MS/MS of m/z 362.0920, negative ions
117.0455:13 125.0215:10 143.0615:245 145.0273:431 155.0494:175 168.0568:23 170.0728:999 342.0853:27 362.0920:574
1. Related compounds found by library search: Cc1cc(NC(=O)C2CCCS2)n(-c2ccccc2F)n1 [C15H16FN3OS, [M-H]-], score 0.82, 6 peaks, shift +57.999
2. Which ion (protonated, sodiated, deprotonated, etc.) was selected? [M-H]-
3. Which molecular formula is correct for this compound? C18H13F4N3O
4. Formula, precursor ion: C18H12F4N3O-
5. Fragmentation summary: 170.0728 C10H8N3-; 145.0273 C7H4F3-; 143.0615 C9H7N2-
6. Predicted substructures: amide, benzene ring, pyrazole, trifluoromethyl, aryl fluoride
7. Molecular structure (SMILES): Cc1cc(NC(=O)c2ccccc2C(F)(F)F)n(-c2ccccc2F)n1
8. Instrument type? Bruker timsTOF Pro 2
9. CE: 20/40/60 eV combined
10. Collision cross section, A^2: 179.5
